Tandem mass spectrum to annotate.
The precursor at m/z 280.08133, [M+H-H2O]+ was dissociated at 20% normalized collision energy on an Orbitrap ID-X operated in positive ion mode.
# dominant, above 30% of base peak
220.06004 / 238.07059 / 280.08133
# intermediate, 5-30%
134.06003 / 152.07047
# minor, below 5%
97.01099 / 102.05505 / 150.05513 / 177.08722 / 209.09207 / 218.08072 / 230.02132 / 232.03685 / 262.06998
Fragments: 238.07059 C10H13BNO3S+; 220.06004 C10H11BNO2S+; 152.07047 C8H10NO2+
Neutral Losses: C2H4O2 (acetic acid) to 220.06004
Formula: C12H16BNO5S
Smiles: O=C(O)CC1CCC(NC(=O)Cc2cccs2)B(O)O1
Name: Vaborbactam
